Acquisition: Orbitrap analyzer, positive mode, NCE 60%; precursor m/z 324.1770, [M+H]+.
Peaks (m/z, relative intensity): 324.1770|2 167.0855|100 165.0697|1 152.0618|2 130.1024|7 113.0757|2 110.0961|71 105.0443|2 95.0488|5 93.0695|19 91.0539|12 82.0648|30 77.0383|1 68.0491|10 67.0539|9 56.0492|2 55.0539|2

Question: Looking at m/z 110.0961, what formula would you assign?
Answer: C7H12N+
Question: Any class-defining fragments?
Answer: 91.0539 = benzyl/tropylium
Question: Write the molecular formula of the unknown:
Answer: C21H22FNO
Question: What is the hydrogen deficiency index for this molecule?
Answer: 11
Question: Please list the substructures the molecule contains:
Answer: amide, benzene ring, piperidine, pyrrolidine
Question: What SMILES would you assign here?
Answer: O=C(Cc1ccc(-c2ccccc2)cc1)N1C2CCC1CC(F)C2
